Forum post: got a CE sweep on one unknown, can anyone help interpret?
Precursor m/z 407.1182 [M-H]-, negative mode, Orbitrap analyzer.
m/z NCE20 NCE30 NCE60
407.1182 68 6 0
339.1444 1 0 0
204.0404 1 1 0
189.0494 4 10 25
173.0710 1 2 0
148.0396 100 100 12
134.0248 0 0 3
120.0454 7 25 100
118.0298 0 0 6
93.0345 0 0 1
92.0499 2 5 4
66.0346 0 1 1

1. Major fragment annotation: 189.0494 C10H9N2S-, 120.0454 C7H6NO-
2. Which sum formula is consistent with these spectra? C21H20N4O3S
3. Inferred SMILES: O=C(Cn1c(=O)oc2ccccc21)NCCn1nc(-c2cccs2)cc1C1CC1
